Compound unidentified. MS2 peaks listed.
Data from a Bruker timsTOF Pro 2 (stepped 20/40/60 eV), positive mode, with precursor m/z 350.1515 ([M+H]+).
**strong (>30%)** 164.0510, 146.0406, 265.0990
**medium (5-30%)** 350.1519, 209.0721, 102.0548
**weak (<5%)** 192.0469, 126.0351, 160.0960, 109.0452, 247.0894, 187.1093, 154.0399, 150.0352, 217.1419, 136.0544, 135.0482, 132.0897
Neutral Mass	349.1438
Fragments	265.0990 C13H14FN2O3+; 164.0510 C9H7FNO+; 146.0406 C9H5FN+
Formula	C17H20FN3O4
Smiles	CC(C)NC(=O)OC1CN(C(=O)C2CC(=O)Nc3cc(F)ccc32)C1
Name	1-(7-fluoro-2-oxo-1,2,3,4-tetrahydroquinoline-4-carbonyl)azetidin-3-yl N-(propan-2-yl)carbamate
